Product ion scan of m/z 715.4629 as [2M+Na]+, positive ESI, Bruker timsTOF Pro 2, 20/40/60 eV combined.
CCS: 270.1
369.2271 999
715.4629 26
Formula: C19H30N4O2
